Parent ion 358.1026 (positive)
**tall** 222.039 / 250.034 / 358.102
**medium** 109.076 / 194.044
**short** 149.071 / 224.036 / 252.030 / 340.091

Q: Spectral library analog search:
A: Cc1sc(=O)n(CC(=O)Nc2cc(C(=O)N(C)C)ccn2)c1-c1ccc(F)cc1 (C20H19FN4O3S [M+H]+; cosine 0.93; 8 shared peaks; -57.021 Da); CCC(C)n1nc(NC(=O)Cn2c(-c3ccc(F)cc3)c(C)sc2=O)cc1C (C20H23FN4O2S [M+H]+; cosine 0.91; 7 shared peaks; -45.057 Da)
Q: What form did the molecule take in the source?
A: [M+H]+
Q: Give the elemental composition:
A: C18H16FN3O2S
Q: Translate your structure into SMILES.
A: Cc1cccnc1NC(=O)Cn1c(-c2ccc(F)cc2)c(C)sc1=O
Q: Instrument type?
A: Bruker timsTOF Pro 2
Q: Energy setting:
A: 20 eV
Q: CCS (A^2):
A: 182.2
